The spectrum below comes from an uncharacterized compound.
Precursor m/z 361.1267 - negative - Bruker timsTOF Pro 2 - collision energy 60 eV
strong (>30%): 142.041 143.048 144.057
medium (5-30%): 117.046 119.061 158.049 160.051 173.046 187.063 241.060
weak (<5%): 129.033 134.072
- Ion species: [M-H]-
- Formula: C18H17F3N4O
- Propose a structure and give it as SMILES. Cc1[nH]c2ncnc(NC(=O)c3ccc(CCC(F)(F)F)cc3)c2c1C
